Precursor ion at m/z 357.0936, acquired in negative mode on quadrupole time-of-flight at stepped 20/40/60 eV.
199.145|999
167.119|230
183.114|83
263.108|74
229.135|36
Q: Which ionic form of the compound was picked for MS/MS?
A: [M-H]-
Q: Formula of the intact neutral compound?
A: C12H20F2N2O6S
Q: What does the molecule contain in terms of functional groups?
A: carboxylic acid; amide; methoxy; sulfonamide; piperidine
Q: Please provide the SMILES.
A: COC(C)(C(=O)O)C(=O)NCC1CCN(S(=O)(=O)C(F)F)CC1
